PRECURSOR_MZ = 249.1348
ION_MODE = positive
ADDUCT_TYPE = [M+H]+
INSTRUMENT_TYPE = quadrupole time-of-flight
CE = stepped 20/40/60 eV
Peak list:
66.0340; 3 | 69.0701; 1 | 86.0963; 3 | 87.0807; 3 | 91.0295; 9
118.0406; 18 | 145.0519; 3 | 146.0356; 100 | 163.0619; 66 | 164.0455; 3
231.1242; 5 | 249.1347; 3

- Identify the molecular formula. C12H16N4O2
- Connectivity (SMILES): CC(O)C(C)(C)NC(=O)c1cn2cccnc2n1
